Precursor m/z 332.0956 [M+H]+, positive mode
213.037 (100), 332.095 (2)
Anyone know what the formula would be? C17H17NO4S
What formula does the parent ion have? C17H18NO4S+
Fragment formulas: 213.037 C13H9OS+
What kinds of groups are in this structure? carboxylic acid, amide, alcohol, benzene ring
What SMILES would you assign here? CC(O)(CNC(=O)c1ccccc1Sc1ccccc1)C(=O)O
MS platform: Bruker timsTOF Pro 2
CE: 20 eV
CCS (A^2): 172.0
